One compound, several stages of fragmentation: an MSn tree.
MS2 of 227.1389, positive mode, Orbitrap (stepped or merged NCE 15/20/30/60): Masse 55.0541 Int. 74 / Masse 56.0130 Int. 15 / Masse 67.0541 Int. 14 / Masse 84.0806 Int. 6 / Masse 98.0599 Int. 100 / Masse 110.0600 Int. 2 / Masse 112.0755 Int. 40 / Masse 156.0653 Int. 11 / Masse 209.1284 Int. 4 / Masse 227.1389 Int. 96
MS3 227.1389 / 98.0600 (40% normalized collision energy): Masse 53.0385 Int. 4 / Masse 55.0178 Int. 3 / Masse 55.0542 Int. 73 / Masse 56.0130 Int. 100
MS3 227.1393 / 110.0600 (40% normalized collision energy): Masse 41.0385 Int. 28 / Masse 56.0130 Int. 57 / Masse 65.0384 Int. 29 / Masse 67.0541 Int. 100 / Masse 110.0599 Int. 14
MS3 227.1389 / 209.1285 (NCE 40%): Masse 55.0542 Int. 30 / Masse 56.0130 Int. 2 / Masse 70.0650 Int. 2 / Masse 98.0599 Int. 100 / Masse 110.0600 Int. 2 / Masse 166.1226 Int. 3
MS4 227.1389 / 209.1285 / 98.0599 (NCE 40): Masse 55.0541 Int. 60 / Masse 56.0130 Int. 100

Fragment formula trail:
C11H19N2O3+, minus C6H11NO2 gives C5H8NO+
C11H19N2O3+, minus C5H11NO2 gives C6H8NO+
C11H19N2O3+, minus H2O gives C11H17N2O2+, minus C6H9NO gives C5H8NO+
How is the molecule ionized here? [M+H]+
Formula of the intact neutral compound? C11H18N2O3
What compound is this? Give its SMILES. O=C(O)C1CCN(C(=O)N2CCCC2)CC1
